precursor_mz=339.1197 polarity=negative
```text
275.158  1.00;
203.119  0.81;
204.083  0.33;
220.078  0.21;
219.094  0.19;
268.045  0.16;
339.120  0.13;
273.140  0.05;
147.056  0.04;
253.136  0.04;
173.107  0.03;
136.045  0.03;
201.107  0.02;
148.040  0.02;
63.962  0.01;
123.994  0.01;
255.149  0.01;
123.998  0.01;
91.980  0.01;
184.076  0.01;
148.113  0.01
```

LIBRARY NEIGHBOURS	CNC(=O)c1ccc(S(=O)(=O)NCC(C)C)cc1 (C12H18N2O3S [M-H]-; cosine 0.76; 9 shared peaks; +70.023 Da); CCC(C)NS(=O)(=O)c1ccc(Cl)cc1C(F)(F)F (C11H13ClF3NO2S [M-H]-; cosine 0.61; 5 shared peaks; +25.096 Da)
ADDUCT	[M-H]-
NEUTRAL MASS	340.1257
FORMULA	C16H21FN2O3S
FRAGMENTS	268.045 C12H11FNO3S-, 204.083 C12H11FNO-
RDBE	7
SMILES	CC(C)CNS(=O)(=O)c1ccc(C(=O)N2CCC=C(F)C2)cc1
INSTRUMENT	Bruker timsTOF Pro 2
COLLISION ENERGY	40 eV
CCS	185.2
